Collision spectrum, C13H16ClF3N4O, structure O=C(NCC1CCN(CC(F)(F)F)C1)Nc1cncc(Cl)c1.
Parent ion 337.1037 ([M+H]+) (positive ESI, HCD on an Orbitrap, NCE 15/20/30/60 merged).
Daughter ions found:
55.0542 9 "C4H7+" / 67.0541 3 "C5H7+" / 110.0211 5 "C3H3F3N+" / 112.0369 4 "C3H5F3N+" / 129.0213 3 "C5H6ClN2+" / 137.0345 13 / 138.0525 6 "C5H7F3N+" / 155.0004 100 "C6H4ClN2O+"
164.0681 3 "C7H9F3N+" / 166.0838 27 "C7H11F3N+" / 183.1101 98 "C7H14F3N2+" / 337.1030 10 "C13H17ClF3N4O+"
